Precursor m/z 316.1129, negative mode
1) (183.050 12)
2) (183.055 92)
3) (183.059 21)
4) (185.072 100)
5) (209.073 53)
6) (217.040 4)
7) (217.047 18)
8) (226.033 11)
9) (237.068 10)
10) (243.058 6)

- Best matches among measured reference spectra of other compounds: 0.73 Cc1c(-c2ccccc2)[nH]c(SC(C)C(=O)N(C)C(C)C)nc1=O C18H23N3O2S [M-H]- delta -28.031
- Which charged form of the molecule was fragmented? [M-H]-
- Neutral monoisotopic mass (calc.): 317.1198
- Formula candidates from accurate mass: C16H19N3O2S (+1.2 ppm), C10H25Cl2N5S (-1.9 ppm), C12H25ClFNO3S (-8.2 ppm); 47 CHNOPSFCl formulas within 10 ppm
- Which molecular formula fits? C16H19N3O2S
- Annotate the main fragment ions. 243.058 C13H11N2OS-, 226.033 C13H8NOS-, 185.072 C11H9N2O-, 183.055 C11H7N2O-
- The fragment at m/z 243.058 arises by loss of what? C3H7NO
- Notes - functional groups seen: amide; thioether; benzene ring; pyrimidine
- Identify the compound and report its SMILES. n1c(SC(C)C(=O)N(C)C)[nH]c(-c2ccccc2)c(C)c1=O
- Instrument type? Bruker timsTOF Pro 2
- Which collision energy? 60 eV
- Collision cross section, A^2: 182.4
